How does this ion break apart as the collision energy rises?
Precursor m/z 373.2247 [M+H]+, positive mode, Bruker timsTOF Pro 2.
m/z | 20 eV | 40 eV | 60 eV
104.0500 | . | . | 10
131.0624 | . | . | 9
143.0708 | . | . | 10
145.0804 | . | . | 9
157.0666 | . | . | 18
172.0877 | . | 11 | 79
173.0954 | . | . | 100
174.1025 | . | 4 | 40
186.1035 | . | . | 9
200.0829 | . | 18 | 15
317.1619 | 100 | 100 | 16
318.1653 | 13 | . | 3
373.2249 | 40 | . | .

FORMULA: C20H28N4O3
SMILES: Cc1nn(C(C)(C)C)c2nc(C3CC3)cc(C(=O)N3CC(O)CC3CO)c12
